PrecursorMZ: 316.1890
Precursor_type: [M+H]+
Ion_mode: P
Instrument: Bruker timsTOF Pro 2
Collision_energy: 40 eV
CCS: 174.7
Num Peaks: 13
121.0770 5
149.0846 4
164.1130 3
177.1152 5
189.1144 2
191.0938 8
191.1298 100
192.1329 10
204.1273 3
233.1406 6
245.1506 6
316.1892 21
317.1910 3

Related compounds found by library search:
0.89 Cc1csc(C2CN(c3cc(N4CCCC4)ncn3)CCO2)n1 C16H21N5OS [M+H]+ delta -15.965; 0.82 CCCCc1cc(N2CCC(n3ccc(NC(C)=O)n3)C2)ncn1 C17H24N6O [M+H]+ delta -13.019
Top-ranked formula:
C15H21N7O
Major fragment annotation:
233.1406 C12H17N4O+; 191.1298 C10H15N4+; 191.0938 C9H11N4O+
Molecular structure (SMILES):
Cc1n[nH]c(C2CN(c3cc(N4CCCC4)ncn3)CCO2)n1
